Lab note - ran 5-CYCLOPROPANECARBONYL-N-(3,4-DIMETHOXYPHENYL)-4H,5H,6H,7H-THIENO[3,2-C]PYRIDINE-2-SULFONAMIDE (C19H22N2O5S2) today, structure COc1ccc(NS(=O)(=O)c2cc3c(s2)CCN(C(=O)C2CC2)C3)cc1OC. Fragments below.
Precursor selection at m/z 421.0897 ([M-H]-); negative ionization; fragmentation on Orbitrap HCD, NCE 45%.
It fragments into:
85.029, 8
101.024, 19
206.063, 51
270.025, 26
300.069, 13
327.080, 5
391.042, 100
406.066, 15
